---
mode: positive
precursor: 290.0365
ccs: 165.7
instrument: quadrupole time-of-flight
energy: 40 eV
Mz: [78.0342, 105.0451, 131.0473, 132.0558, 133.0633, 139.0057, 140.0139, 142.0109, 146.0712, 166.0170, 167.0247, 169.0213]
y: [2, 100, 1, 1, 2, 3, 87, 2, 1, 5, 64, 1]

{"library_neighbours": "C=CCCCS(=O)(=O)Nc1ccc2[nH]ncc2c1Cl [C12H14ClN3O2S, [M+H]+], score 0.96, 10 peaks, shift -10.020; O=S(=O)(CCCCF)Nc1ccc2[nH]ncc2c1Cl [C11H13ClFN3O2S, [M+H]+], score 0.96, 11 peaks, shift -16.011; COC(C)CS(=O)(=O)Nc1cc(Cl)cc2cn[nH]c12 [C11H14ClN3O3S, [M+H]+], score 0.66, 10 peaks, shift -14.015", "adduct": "[M+H]+", "candidate_formulas": "C10H12ClN3O3S (+1.5 ppm), C9H17Cl2NO3S (-4.8 ppm), C10H6F3N3O4 (-6.3 ppm), C11H7N5O3S (+7.8 ppm); 48 CHNOPSFCl formulas within 10 ppm", "formula": "C10H12ClN3O3S", "fragments": "166.0170 C7H5ClN3+", "groups": "methoxy, aniline nitrogen, sulfonamide, benzene ring, pyrazole, aryl chloride", "smiles": "COCCS(=O)(=O)Nc1ccc2[nH]ncc2c1Cl"}
